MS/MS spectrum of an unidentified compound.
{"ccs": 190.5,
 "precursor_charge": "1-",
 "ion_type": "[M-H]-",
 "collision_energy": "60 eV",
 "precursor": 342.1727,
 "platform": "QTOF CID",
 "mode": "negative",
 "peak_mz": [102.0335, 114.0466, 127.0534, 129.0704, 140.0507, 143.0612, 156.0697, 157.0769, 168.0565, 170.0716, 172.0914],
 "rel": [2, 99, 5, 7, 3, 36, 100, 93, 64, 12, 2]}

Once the [M-H]- adduct is accounted for, M = 342.1727 + 1.0073 = 343.1800 Da.
38 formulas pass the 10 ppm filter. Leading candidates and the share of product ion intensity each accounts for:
C21H21N5 +0.8 ppm, 98%
C18H22FN5O -2.5 ppm, 98%
C20H26ClN3 -4.5 ppm, 99%
C18H25N5S -9.0 ppm, 99%
Tied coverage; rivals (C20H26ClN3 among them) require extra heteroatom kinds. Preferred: C21H21N5, +0.8 ppm, RDBE 14.
Given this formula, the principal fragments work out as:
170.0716 C10H8N3-, loss of C11H12N2
168.0565 C10H6N3-, loss of C11H14N2
157.0769 C10H9N2-, loss of C11H11N3
156.0697 C10H8N2-, loss of C11H12N3
143.0612 C9H7N2-, loss of C12H13N3
140.0507 C10H6N-, loss of C11H14N4
Explained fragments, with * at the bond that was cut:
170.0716 *NCc1cc(-c2ccccc2)[nH]n1
168.0565 *NCc1cn(*)nc1-c1ccccc1
143.0612 *c1cc(-c2ccccc2)[nH]n1
Structure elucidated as Cn1cc(CNCc2cc(-c3ccccc3)[nH]n2)c(-c2ccccc2)n1; its formula is C21H21N5.
